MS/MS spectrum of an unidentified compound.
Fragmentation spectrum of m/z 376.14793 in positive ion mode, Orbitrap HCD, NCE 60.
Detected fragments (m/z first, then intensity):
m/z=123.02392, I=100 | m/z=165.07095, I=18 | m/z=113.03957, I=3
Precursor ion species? [M+H]+. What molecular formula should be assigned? C21H23ClFNO2. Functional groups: ketone; alcohol; tertiary amine; benzene ring; piperidine; aryl fluoride; aryl chloride. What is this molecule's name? haloperidol. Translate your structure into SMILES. O=C(CCCN1CCC(O)(c2ccc(Cl)cc2)CC1)c1ccc(F)cc1.
